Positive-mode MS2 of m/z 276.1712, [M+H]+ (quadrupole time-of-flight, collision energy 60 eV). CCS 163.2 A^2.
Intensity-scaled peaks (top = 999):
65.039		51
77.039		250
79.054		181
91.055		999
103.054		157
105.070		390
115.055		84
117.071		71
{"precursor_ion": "C15H22N3O2+", "diagnostic_ions": "91.055 = benzyl/tropylium, 77.039 = phenyl", "formula": "C15H21N3O2", "smiles": "CCc1nc(CN(C)C(CCO)c2ccccc2)no1", "name": "3-{[(5-ethyl-1,2,4-oxadiazol-3-yl)methyl](methyl)amino}-3-phenylpropan-1-ol"}
